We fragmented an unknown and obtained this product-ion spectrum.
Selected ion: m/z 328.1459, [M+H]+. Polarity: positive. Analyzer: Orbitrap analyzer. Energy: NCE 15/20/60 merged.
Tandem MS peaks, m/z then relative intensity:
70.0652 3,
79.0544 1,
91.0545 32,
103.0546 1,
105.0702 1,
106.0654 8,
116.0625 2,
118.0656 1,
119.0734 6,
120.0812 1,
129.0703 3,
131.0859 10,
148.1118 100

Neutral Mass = 327.1383
Precursor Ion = C18H19FN3O2+
Fragments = 148.1118 C10H14N+, 131.0859 C10H11+, 119.0734 C8H9N+, 91.0545 C7H7+
Diagnostic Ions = 91.0545 = benzyl/tropylium
Formula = C18H18FN3O2
Rdbe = 11
Groups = amide; urea; benzene ring; aryl fluoride
Smiles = NC(=O)c1cc(NC(=O)NC2(Cc3ccccc3)CC2)ccc1F
